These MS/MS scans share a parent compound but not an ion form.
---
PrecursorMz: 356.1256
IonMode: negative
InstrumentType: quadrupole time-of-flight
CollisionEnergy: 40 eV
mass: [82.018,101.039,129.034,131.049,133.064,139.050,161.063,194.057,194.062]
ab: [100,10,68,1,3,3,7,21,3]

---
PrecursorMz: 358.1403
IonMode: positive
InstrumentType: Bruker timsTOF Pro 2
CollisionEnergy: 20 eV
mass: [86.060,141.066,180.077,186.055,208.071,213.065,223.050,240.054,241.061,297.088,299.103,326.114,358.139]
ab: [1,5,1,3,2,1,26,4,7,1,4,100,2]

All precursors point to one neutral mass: 357.1329 from 356.1256 as [M-H]-, 357.1330 from 358.1403 as [M+H]+.
FORMULA: C18H19N3O5
FRAGMENTS: from the [M+H]+ precursor, 326.114 C17H16N3O4+; 299.103 C16H15N2O4+; 186.055 C11H8NO2+; 141.066 C6H9N2O2+
SMILES: COCc1c(C(=O)NC2COCC2Oc2cn[nH]c2)oc2ccccc12
NAME: 3-(methoxymethyl)-N-[(3S,4S)-4-(1H-pyrazol-4-yloxy)oxolan-3-yl]-1-benzofuran-2-carboxamide
